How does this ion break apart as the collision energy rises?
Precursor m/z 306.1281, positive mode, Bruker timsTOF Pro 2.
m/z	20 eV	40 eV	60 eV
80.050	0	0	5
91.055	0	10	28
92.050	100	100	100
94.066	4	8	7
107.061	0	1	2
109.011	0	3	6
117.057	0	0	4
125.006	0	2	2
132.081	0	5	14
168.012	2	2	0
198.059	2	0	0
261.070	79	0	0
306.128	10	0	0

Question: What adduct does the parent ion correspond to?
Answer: [M+H]+
Question: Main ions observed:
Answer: 261.070 C13H13N2O2S+, 92.050 C6H6N+, 91.055 C7H7+
Question: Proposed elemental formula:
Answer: C15H19N3O2S
Question: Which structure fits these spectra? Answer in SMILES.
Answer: CN(C)S(=O)(=O)c1ccccc1CNCc1cccnc1
